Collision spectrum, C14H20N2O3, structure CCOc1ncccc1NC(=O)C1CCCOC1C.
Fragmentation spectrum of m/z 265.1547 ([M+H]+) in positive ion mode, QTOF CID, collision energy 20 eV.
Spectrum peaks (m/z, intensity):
"Ion m/z","Relative","Ion"
"99.081","21","C6H11O+"
"109.065","3","C7H9O+"
"111.056","100","C5H7N2O+"
"127.076","9","C7H11O2+"
"139.087","4","C7H11N2O+"
"175.087","4","C10H11N2O+"
"219.113","24","C12H15N2O2+"
"237.123","4","C12H17N2O3+"
"265.156","75","C14H21N2O3+"
